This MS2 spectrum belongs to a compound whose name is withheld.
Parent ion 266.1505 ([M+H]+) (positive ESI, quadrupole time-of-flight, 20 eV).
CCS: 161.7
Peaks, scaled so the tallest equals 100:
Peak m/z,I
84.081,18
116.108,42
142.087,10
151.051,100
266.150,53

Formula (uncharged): C13H19N3O3. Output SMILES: COc1cccc(NC(=O)N2CCC(OC)CC2)n1. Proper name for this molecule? 4-methoxy-N-(6-methoxypyridin-2-yl)piperidine-1-carboxamide.
